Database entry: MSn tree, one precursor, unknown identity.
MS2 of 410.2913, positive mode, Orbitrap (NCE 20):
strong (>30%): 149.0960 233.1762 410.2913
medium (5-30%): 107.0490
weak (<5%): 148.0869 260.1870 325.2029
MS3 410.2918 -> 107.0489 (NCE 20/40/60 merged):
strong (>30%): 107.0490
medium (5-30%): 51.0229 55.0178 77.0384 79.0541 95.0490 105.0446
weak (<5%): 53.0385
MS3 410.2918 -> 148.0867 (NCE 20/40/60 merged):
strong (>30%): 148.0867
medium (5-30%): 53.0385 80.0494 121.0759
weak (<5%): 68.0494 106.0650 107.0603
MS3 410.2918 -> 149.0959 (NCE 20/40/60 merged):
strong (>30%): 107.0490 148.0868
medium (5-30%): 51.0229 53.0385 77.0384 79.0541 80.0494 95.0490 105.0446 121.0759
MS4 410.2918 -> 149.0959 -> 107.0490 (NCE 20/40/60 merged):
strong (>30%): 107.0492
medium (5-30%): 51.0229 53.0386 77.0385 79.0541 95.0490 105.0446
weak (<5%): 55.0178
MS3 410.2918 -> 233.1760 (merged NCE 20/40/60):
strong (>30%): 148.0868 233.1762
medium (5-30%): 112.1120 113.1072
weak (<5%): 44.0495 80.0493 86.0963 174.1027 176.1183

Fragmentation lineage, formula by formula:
C24H36N5O+ -(C17H29N5)-> C7H7O+
C24H36N5O+ -(C16H26N2O)-> C8H10N3+
C24H36N5O+ -(C14H23N5)-> C10H13O+ -(C3H6)-> C7H7O+
C24H36N5O+ -(C11H15NO)-> C13H21N4+
Question: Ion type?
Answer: [M+H]+
Question: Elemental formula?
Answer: C24H35N5O
Question: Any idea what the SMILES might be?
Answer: CCCN1CCN(c2ncc3c(n2)CCN(Cc2ccc(OC(C)C)cc2)C3)CC1
Question: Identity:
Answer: 1-(6-{[4-(PROPAN-2-YLOXY)PHENYL]METHYL}-5H,6H,7H,8H-PYRIDO[4,3-D]PYRIMIDIN-2-YL)-4-PROPYLPIPERAZINE
